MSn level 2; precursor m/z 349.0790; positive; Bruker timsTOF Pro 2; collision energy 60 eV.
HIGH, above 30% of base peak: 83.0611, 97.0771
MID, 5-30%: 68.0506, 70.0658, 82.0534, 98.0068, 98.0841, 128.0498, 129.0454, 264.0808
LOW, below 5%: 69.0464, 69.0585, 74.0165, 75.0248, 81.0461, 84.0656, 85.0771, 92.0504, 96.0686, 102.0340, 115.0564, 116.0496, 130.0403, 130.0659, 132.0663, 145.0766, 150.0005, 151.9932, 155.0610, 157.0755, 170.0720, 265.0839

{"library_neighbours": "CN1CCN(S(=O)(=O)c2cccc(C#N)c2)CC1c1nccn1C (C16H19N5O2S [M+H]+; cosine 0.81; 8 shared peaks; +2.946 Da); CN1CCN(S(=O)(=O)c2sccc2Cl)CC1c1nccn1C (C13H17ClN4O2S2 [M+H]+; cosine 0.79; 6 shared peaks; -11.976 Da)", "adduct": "[M+H]+", "formula": "C15H16N4O2S2", "fragments": "264.0808 C12H14N3O2S+; 98.0068 C4H4NS+; 97.0771 C5H9N2+; 83.0611 C4H7N2+; 82.0534 C4H6N2+; 70.0658 C4H8N+; 69.0585 C4H7N+; 68.0506 C4H6N+", "smiles": "N#Cc1ccccc1S(=O)(=O)N1CCN(Cc2nccs2)CC1"}
